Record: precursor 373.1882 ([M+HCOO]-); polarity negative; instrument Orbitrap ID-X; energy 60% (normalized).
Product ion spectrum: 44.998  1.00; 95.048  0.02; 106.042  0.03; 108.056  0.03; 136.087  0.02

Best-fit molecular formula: C18H24N4O2
Output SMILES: CCOc1ccccc1CCNC(=O)C1CCc2nc(C)nn2C1
